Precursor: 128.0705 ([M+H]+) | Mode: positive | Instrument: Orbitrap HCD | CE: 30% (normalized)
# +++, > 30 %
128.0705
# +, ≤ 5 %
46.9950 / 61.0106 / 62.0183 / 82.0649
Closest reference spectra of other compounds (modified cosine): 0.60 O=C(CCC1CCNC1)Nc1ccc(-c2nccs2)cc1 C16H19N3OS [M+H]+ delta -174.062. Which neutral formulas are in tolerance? C6H9NO2 (-0.8 ppm). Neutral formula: C6H9NO2. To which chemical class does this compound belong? Hydropyridines. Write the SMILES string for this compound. O=C(O)C1=CCNCC1. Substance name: isoguvacine.
